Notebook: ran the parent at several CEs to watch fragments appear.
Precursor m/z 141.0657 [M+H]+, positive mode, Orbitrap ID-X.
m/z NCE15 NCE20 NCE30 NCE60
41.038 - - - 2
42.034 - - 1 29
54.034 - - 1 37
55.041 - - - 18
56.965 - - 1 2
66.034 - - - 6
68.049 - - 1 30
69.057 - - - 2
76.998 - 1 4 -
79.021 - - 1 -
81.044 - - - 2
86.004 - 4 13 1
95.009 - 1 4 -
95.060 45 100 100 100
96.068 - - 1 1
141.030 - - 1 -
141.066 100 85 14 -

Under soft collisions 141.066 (C6H9N2O2+) leads; under hard collisions 95.060 (C5H7N2+) leads.
fragments	95.060 C5H7N2+
formula	C6H8N2O2
smiles	Cn1cc(CC(=O)O)cn1
